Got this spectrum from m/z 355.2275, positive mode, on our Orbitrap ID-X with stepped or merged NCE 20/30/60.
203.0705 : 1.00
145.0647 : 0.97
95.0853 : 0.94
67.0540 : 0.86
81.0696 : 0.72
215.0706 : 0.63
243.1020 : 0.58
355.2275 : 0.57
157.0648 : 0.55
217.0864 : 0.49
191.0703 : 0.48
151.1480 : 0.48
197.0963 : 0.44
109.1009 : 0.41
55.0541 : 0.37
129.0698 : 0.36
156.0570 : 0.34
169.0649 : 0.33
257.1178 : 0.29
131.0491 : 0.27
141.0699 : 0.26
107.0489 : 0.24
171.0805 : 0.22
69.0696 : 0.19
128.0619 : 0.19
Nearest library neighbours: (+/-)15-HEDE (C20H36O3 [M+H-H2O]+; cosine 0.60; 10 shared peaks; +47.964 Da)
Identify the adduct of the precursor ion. [M+H-2H2O]+
Mass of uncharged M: 390.2406
Formulas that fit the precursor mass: C16H31F5N4O (-1.2 ppm), C23H34O5 (+1.9 ppm), C13H32F2N6O5 (+2.9 ppm); 19 CHNOPSFCl formulas within 5 ppm
Elemental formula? C23H34O5
Main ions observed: 243.1020 C15H15O3+, 215.0706 C13H11O3+, 203.0705 C12H11O3+, 157.0648 C11H9O+, 145.0647 C10H9O+, 95.0853 C7H11+, 81.0696 C6H9+, 67.0540 C5H7+
Please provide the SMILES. CCCCCC(O)CCC1C(O)CC2Cc3c(cccc3OCC(=O)O)CC21
Chemical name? Treprostinil
